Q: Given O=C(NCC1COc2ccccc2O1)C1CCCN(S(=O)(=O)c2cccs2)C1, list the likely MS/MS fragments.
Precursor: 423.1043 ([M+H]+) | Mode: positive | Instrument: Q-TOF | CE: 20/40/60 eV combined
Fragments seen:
98.9905 9
146.9578 73 C4H3O2S2+
149.0606 5 C9H9O2+
166.0693 3
166.0871 18 C9H12NO2+
175.9841 20 C5H6NO2S2+
178.0698 10
230.0314 65 C9H12NO2S2+
258.0264 28 C10H12NO3S2+
339.1022 8 C15H19N2O5S+
405.0950 4 C19H21N2O4S2+
423.1061 100 C19H23N2O5S2+
